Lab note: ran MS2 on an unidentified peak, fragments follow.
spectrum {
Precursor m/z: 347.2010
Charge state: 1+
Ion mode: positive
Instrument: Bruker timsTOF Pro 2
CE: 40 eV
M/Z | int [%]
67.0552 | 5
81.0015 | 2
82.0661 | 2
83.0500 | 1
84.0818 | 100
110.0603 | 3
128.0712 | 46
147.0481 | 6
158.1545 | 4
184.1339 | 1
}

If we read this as [M+H]+, the neutral should be 347.2010 - 1.0073 = 346.1937 Da.
Candidates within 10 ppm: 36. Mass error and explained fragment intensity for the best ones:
C15H28FN4O2P +1.0 ppm, 32%
C14H24F2N6O2 +2.4 ppm, 36%
C16H30N2O4S +3.2 ppm, 35%
C16H27FN2O5 +9.6 ppm, 32%
Peak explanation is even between C16H30N2O4S and C14H24F2N6O2. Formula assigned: C16H30N2O4S (+3.2 ppm, RDBE 3).
The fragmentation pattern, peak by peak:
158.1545 C9H20NO+, loss of C7H11NO3S
147.0481 C6H11O2S+, loss of C10H20N2O2
128.0712 C6H10NO2+, loss of C10H21NO2S
110.0603 C6H8NO+, loss of C10H23NO3S
84.0818 C5H10N+, loss of C11H21NO4S; tetrahydropyridinium (piperidine type)
67.0552 C5H7+, loss of C11H24N2O4S
Suggested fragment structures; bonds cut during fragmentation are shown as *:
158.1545 *N1CCC(OCC(C)C)CC1
147.0481 *CC1(CS(C)(=O)=O)CC1
128.0712 *OC1CCN(C(*)=O)CC1
67.0552 *CC1(C*)CC1
It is N-{[1-(methanesulfonylmethyl)cyclopropyl]methyl}-4-(2-methylpropoxy)piperidine-1-carboxamide, C16H30N2O4S; SMILES string CC(C)COC1CCN(C(=O)NCC2(CS(C)(=O)=O)CC2)CC1.
